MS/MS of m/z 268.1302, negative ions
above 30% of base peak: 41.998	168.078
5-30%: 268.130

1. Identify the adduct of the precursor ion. [M-H]-
2. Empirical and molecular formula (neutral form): C12H19N3O4
3. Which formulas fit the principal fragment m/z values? 168.078 C7H10N3O2-; 41.998 CNO-
4. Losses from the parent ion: C5H8O2 (a Boc group, as isobutene + CO2) to 168.078
5. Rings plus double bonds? 5
6. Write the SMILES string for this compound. N1C(=O)NC2(CCN(C(=O)OC(C)(C)C)CC2)C1=O
7. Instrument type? Orbitrap ID-X, MSn scans merged into one pseudo-MS2
8. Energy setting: stepped or merged NCE 20/40/45/60
